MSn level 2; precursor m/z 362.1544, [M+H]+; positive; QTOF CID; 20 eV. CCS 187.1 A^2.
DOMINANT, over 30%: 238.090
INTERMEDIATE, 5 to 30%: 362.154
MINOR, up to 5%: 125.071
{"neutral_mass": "361.1460", "formula": "C18H23N3O3S", "smiles": "Cc1cccc(S(=O)(=O)N2CCCCC2c2nnc(C3CCC3)o2)c1"}
